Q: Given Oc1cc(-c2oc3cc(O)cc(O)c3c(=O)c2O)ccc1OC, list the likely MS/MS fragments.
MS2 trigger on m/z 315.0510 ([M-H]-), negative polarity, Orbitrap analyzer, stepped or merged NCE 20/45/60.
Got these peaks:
  63.0234=0.085
  65.0026=0.041
  83.0132=0.067
  107.0132=0.156
  108.0210=0.043
  124.0159=0.021
  136.0158=0.027
  148.0158=0.068
  151.0029=0.200
  163.0027=0.037
  164.0107=0.085
  169.0134=0.041
  216.0417=0.021
  227.0340=0.033
  243.0289=0.027
  255.0290=0.033
  271.0236=0.052
  283.0238=0.039
  300.0269=0.783
  315.0508=1.000
